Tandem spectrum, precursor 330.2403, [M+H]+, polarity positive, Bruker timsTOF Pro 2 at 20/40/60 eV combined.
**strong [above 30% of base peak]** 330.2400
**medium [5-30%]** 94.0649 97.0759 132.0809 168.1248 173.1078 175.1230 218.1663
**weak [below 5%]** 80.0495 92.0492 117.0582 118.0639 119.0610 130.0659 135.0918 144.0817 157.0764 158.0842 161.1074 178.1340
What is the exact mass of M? 329.2328. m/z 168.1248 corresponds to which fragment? C7H14N5+. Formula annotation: C17H27N7. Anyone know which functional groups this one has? tertiary amine, pyridine, pyrrolidine. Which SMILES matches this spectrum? CCCn1nnnc1CN(C)CC1CCN(C)C1c1cccnc1.
